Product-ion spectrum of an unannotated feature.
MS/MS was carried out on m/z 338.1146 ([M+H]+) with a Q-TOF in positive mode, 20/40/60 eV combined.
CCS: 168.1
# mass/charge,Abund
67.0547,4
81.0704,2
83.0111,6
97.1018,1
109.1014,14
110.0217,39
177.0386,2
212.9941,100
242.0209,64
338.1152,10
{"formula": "C13H18F3N3O2S", "smiles": "O=S(=O)(NCCC1=CCCCC1)c1cnn(CC(F)(F)F)c1"}
